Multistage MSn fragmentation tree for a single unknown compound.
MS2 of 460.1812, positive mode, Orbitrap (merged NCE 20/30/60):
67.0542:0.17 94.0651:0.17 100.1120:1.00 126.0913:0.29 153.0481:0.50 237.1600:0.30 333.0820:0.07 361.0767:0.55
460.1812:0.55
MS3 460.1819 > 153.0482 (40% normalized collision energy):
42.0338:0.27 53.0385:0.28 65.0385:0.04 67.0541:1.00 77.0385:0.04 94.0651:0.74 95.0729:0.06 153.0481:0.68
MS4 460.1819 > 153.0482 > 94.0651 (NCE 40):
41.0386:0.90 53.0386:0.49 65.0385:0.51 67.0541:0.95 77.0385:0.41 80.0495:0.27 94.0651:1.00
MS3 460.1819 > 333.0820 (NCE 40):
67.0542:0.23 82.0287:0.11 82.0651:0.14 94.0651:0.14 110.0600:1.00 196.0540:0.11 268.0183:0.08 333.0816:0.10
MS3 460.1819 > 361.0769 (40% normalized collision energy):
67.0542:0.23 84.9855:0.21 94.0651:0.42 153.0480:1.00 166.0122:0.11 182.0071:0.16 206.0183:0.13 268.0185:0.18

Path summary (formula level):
C22H27FN5O3S+ -(C7H13NO)-> C15H14FN4O2S+
C22H27FN5O3S+ -(C6H13N)-> C16H14FN4O3S+
Q: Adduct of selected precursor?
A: [M+H]+
Q: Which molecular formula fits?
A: C22H26FN5O3S
Q: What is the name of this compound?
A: N-(4-fluorophenyl)-5-[3-(4-methylpiperidine-1-carbonyl)piperidine-1-carbonyl]-1,3,4-thiadiazole-2-carboxamide
Q: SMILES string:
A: CC1CCN(C(=O)C2CCCN(C(=O)c3nnc(C(=O)Nc4ccc(F)cc4)s3)C2)CC1
